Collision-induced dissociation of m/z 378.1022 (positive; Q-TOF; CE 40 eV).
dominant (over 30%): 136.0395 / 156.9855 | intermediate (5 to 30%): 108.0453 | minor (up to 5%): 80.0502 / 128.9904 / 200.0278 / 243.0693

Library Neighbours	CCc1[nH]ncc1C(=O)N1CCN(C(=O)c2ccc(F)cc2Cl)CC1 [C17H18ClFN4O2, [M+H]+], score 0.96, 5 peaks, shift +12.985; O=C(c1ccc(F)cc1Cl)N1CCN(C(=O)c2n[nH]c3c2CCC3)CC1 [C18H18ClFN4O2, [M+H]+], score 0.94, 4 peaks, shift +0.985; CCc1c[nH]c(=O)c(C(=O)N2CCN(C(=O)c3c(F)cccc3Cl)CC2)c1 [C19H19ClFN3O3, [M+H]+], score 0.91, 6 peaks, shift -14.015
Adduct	[M+H]+
Candidate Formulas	C18H17ClFN3O3 (+1.8 ppm), C11H19F3N3O6P (-3.8 ppm), C16H14ClF2N7 (-4.8 ppm); 124 CHNOPSFCl formulas within 10 ppm
Formula	C18H17ClFN3O3
Precursor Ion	C18H18ClFN3O3+
Fragments	156.9855 C7H3ClFO+, 136.0395 C7H6NO2+
Smiles	Cc1cc(=O)[nH]cc1C(=O)N1CCN(C(=O)c2ccc(Cl)cc2F)CC1
